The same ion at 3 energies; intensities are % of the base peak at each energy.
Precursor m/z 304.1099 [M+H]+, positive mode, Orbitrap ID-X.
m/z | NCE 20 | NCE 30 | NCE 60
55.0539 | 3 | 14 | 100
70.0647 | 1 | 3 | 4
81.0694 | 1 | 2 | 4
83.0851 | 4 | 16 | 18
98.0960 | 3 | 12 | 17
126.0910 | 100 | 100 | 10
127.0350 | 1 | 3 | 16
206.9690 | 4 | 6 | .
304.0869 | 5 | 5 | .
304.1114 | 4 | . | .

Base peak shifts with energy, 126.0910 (C7H12NO+) first, then 55.0539 (C4H7+) at the top of the ramp.
Question: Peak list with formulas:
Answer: 126.0910 C7H12NO+, 98.0960 C6H12N+, 83.0851 C6H11+, 55.0539 C4H7+
Question: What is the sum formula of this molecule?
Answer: C17H18ClNO2
Question: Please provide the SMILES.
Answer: O=C(Oc1ccc2ccccc2c1Cl)N1CCCCCC1
